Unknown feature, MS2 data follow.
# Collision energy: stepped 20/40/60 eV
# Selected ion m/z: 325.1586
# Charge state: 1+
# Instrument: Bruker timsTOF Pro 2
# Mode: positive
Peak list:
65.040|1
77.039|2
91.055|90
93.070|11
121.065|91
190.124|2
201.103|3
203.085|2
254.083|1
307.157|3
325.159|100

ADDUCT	[M+H]+
FORMULA	C16H24N2O3S
SMILES	COc1ccccc1CN1CCC(S(=O)(=O)N2CCCC2)C1
NAME	1-[(2-methoxyphenyl)methyl]-3-(pyrrolidine-1-sulfonyl)pyrrolidine
